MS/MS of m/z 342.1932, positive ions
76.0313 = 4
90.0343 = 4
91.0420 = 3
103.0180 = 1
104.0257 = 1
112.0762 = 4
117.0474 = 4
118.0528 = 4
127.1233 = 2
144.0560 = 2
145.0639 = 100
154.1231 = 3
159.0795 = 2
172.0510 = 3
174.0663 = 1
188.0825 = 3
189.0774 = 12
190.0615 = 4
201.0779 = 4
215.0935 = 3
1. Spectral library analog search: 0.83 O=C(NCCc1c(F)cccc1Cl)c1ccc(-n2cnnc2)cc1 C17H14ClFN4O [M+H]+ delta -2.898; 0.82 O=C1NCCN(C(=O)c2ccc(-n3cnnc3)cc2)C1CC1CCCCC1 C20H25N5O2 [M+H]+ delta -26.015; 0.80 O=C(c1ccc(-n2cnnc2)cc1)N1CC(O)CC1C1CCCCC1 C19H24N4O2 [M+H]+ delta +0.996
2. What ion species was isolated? [M+H]+
3. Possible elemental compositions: C10H25ClFN9O (+1.4 ppm), C18H23N5O2 (+2.2 ppm), C16H33Cl2NO2 (-8.5 ppm), C15H24F5N3 (-9.1 ppm); 32 CHNOPSFCl formulas within 10 ppm
4. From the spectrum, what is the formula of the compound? C18H23N5O2
5. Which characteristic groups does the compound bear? amide; lactam; benzene ring; piperazine
6. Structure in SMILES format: CCCN1CCN(C(=O)c2ccc(-n3cnnc3)cc2)C(C)(C)C1=O
7. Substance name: 3,3-dimethyl-1-propyl-4-[4-(4H-1,2,4-triazol-4-yl)benzoyl]piperazin-2-one
8. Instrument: Bruker timsTOF Pro 2
9. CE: 60 eV
10. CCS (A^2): 199.5
